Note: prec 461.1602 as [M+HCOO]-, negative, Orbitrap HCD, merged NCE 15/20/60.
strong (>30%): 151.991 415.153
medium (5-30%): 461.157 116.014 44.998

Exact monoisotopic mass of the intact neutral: 416.1615
Write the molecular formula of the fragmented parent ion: C22H26ClN4O5-
For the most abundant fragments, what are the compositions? 415.153 C21H24ClN4O3-, 151.991 C7H3ClNO-, 116.014 C7H2NO-
Identify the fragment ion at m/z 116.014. C7H2NO-
Which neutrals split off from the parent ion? CH2O2 (formic acid from the adduct) to 415.153
What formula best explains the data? C21H25ClN4O3
Unsaturation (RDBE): 11
Name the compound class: Benzenoids > Phenol ethers
Substructures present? amide, alcohol, nitrile, benzene ring, pyrazole, aryl chloride
Propose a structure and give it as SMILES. CC1(C)C(NC(=O)c2cnn(CCO)c2)C(C)(C)C1Oc1ccc(C#N)c(Cl)c1
What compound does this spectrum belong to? Androgen receptor antagonist 1
